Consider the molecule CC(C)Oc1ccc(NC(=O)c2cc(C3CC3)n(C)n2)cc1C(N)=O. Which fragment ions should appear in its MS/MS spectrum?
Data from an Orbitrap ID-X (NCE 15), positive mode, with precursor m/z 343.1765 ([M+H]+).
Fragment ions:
+++ (30-100%): 167.0813 284.1028 [C15H14N3O3+] 301.1293 [C15H17N4O3+] 326.1495 [C18H20N3O3+] | ++ (5-30%): 136.0392 [C7H6NO2+] 149.0711 [C8H9N2O+] 284.1393 [C16H18N3O2+] 343.1756 [C18H23N4O3+]
